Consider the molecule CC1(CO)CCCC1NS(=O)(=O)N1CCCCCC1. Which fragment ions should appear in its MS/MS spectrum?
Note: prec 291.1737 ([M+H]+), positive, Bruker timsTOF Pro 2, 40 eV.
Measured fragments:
67.0550/15[C5H7+] 70.0660/21[C4H8N+] 81.0706/4[C6H9+] 93.0707/12[C7H9+] 95.0863/100[C7H11+] 98.0971/64[C6H12N+] 109.0073/24 123.0229/5 162.0588/42[C6H12NO2S+] 177.0698/11[C6H13N2O2S+] 179.0854/12[C6H15N2O2S+]
Collision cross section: 163.5
